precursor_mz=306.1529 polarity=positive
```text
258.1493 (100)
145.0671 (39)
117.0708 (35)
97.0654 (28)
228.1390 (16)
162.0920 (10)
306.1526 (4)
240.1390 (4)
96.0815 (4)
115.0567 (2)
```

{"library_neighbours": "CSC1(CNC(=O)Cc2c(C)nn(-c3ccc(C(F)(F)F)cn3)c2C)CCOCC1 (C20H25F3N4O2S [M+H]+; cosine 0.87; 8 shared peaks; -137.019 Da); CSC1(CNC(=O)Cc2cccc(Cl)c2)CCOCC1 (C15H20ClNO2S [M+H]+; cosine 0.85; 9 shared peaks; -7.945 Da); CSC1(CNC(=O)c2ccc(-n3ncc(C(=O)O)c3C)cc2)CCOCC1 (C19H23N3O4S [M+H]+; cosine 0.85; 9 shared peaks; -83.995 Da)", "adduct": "[M+H]+", "neutral_mass": "305.1449", "candidate_formulas": "C15H17F2N5 (+1.4 ppm), C17H23NO2S (+2.2 ppm), C7H21F2N7O2S (+3.5 ppm), C12H23F4NOS (+6.5 ppm), C9H20ClN9O (-7.6 ppm); 23 CHNOPSFCl formulas within 10 ppm", "formula": "C17H23NO2S", "precursor_ion": "C17H24NO2S+", "fragments": "258.1493 C16H20NO2+; 240.1390 C16H18NO+; 228.1390 C15H18NO+; 162.0920 C10H12NO+; 145.0671 C7H13OS+; 117.0708 C9H9+; 97.0654 C6H9O+; 96.0815 C6H10N+", "smiles": "CSC1(CNC(=O)C2(c3ccccc3)CC2)CCOCC1", "instrument": "Bruker timsTOF Pro 2", "collision_energy": "20 eV", "ccs": "171.9"}
